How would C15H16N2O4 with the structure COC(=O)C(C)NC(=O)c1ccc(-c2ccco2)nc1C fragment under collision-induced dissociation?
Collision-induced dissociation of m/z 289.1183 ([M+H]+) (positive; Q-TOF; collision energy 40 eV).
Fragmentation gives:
103.055 51
130.066 122 C9H8N+
158.060 812 C10H8NO+
186.055 999 C11H8NO2+
229.098 56 C13H13N2O2+
Ion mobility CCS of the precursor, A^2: 168.0
